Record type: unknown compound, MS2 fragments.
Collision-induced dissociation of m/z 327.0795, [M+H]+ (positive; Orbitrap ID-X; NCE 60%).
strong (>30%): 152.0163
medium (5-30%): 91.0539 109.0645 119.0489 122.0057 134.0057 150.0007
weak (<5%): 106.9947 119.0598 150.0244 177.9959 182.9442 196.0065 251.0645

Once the [M+H]+ adduct is accounted for, M = 327.0795 - 1.0073 = 326.0722 Da.
5 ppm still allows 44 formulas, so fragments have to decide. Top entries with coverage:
C17H14N2O3S -0.9 ppm, 99%
C8H16FN6O3PS -1.2 ppm, 96%
C11H15N6O2PS +2.3 ppm, 98%
C10H14N8OS2 -3.0 ppm, 96%
C10H11FN8O2S +3.8 ppm, 98%
C17H14N2O3S accounts for the largest share of fragment intensity and is selected (-0.9 ppm, RDBE 12).
Here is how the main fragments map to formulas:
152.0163 C7H6NOS+, loss of C10H9NO2
150.0007 C7H4NOS+, loss of C10H11NO2
134.0057 C7H4NS+, loss of C10H11NO3
119.0489 C8H7O+, loss of C9H8N2O2S
91.0539 C7H7+, loss of C10H8N2O3S
Cleaved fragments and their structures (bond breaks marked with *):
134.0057 *c1sc2ncccc2c1*
119.0489 *C(=O)c1cccc(C)c1
91.0539 *c1cccc(C)c1
Best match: METHYL 3-(3-METHYLBENZAMIDO)THIENO[2,3-B]PYRIDINE-2-CARBOXYLATE (C17H14N2O3S), SMILES COC(=O)c1sc2ncccc2c1NC(=O)c1cccc(C)c1
